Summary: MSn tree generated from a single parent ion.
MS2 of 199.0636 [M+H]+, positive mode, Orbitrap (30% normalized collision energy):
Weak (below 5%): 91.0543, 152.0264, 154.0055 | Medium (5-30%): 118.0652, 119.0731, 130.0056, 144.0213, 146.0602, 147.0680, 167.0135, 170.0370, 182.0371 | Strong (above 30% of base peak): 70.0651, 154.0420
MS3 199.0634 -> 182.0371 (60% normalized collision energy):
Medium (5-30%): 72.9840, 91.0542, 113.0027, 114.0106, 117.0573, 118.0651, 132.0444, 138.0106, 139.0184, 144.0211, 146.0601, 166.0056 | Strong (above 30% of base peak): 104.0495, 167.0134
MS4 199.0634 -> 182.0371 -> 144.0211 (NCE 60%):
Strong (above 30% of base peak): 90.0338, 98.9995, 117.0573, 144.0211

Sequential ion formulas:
C9H12ClN2O+ -(H3N)-> C9H9ClNO+ -(C3H2)-> C6H7ClNO+
Q: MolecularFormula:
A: C9H11ClN2O
Q: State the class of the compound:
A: Ethers
Q: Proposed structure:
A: c1cc(OCC2CCN2)cnc1Cl
Q: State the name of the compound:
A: Tebanicline
